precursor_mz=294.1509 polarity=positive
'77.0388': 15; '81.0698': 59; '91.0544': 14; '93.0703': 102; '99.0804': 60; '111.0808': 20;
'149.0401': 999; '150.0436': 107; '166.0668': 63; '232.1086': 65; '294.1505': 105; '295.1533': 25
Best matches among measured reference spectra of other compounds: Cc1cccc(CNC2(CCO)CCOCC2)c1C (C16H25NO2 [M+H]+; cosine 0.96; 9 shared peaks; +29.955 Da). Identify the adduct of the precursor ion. [M+H]+. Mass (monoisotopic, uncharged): 293.1427. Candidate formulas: C11H24ClN5S (-1.6 ppm), C16H20FNO3 (+3.1 ppm), C10H21FN5O2P (+6.6 ppm); 19 CHNOPSFCl formulas within 10 ppm. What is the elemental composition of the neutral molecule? C16H20FNO3. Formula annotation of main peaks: 232.1086 C14H16O3+; 149.0401 C9H6FO+; 93.0703 C7H9+. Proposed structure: OCCC1(NCc2cc3cc(F)ccc3o2)CCOCC1. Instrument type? Bruker timsTOF Pro 2. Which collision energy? 20 eV. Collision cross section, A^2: 169.6.
